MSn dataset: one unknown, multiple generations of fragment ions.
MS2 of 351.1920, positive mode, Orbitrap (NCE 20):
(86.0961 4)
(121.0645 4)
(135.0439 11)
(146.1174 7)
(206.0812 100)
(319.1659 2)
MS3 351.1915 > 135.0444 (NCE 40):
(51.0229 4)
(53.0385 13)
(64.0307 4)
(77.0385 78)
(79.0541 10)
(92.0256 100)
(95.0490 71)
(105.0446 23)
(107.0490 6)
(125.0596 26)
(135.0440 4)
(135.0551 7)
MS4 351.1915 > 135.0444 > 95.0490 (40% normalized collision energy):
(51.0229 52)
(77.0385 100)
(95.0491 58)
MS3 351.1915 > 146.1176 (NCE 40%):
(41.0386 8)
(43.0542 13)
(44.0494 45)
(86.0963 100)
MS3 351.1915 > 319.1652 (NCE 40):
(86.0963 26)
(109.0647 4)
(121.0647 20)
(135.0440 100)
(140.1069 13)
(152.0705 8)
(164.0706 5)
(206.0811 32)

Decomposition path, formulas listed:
C18H27N2O5+ -(C10H20N2O3)-> C8H7O2+ -(C2O)-> C6H7O+
C18H27N2O5+ -(C11H11NO3)-> C7H16NO2+
C18H27N2O5+ -(CH4O)-> C17H23N2O4+
Question: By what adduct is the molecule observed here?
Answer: [M+H]+
Question: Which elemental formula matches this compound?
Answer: C18H26N2O5
Question: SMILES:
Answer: COC(=O)C(CC(C)C)NC(=O)CCNC(=O)c1cccc(OC)c1
